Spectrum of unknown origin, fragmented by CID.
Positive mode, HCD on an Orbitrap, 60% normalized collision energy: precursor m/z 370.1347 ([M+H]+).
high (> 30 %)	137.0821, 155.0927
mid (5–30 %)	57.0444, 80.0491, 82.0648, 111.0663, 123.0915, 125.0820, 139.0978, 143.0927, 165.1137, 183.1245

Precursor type [M+H]+; M(neutral) = 370.1347 - 1.0073 = 369.1274 Da.
Mass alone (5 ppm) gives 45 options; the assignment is C15H20FN5O3S, error +0.9 ppm, RDBE 8.
Peak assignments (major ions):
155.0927 C6H11N4O+, loss of C9H10FNO2S
143.0927 C5H11N4O+, loss of C10H10FNO2S
137.0821 C6H9N4+, loss of C9H12FNO3S
125.0820 C5H9N4+, loss of C10H12FNO3S
111.0663 C4H7N4+, loss of C11H14FNO3S
Substructure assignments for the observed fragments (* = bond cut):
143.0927 *N(*)c1nnc(C(C)O)n1C
Pretty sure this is CC(O)c1nnc(N2CCN(S(=O)(=O)c3ccc(F)cc3)CC2)n1C - formula checks out as C15H20FN5O3S.
Chiral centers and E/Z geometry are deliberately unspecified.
